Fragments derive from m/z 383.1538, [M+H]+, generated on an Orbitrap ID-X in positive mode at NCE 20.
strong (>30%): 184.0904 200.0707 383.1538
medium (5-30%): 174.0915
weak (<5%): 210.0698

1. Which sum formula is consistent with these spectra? C20H22N4O2S
2. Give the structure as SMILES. n1c(-c2ccccc2)oc(C)c1CC(=O)Nc1ncc(C2CCNCC2)s1
